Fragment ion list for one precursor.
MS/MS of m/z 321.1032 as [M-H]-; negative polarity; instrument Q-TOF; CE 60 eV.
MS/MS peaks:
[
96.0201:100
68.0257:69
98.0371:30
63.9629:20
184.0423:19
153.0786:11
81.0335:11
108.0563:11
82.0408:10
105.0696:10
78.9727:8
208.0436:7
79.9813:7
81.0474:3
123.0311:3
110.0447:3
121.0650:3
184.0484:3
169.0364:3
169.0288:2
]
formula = C14H18N4O3S
smiles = Cc1ccc(S(=O)(=O)NC2CCOC2c2ncn[nH]2)c(C)c1
